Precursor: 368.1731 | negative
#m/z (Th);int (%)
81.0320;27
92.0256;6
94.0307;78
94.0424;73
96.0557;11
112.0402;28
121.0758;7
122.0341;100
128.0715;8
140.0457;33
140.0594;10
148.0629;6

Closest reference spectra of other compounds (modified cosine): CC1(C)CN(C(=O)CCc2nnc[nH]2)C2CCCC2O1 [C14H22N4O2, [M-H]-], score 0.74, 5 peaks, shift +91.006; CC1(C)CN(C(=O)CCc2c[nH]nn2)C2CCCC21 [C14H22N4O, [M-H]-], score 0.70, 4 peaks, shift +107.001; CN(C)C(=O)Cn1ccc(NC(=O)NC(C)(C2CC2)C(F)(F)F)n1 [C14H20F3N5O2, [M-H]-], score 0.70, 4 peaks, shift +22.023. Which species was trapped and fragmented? [M-H]-. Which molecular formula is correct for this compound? C19H23N5O3. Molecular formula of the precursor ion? C19H22N5O3-. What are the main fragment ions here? 122.0341 C5H4N3O-; 94.0424 C4H4N3-; 94.0307 C5H4NO-. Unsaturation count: 11. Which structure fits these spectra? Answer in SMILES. O=C(Nc1ccn(CC(=O)N2CCOCC2)n1)NC1Cc2ccccc2C1. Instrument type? Bruker timsTOF Pro 2. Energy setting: 40 eV. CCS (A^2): 197.9.
